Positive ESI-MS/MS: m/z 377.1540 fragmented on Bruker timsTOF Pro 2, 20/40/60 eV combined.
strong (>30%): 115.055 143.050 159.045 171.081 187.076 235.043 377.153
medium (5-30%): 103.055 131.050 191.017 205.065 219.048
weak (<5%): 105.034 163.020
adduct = [M+H]+
formula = C19H24N2O4S
smiles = N1(C(C)C)CCC(NS(=O)(=O)c2ccc(OCC)c3ccccc23)C1=O
